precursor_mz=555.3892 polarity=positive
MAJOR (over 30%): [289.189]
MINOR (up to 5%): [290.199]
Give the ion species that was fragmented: [2M+Na]+
Formula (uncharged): C15H26N2O2
What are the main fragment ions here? 289.189 C15H26N2NaO2+
Which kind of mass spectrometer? Bruker timsTOF Pro 2
CE: 20 eV
CCS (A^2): 243.8
